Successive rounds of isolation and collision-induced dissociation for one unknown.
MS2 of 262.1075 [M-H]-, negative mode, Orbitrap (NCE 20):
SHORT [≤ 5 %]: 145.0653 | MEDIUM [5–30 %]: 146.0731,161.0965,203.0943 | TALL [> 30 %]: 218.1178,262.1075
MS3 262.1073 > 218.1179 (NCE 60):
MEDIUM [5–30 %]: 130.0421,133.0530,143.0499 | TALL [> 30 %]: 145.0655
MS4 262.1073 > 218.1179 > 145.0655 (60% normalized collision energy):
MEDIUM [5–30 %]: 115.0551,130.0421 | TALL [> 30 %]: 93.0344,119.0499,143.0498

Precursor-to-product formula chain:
C14H16NO4- -(CO2)-> C13H16NO2- -(C3H7NO)-> C10H9O-
Formula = C14H17NO4
Smiles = COc1ccc(C2C(C(=O)O)CCC(=O)N2C)cc1
